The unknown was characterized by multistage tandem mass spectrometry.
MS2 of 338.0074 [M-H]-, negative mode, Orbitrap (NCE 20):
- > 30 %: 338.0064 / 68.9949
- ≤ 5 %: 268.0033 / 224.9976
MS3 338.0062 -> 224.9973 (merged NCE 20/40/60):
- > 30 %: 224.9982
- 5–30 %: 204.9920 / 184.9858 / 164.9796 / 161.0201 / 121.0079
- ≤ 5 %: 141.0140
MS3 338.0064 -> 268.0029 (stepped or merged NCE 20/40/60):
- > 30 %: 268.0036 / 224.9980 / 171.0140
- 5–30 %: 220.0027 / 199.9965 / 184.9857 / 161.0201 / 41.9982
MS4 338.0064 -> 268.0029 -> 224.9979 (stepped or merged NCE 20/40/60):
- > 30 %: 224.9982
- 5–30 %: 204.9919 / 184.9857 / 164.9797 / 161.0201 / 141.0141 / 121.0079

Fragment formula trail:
C13H6F6NOS- -(C2H2F3NO)-> C11H4F3S-
C13H6F6NOS- -(CHF3)-> C12H5F3NOS- -(CHNO)-> C11H4F3S-
Formula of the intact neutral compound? C13H7F6NOS
Structure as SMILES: O=C(Nc1ccc(-c2ccccc2C(F)(F)F)s1)C(F)(F)F
Name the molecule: 2,2,2-trifluoro-N-{5-[2-(trifluoromethyl)phenyl]-2-thienyl}acetamide
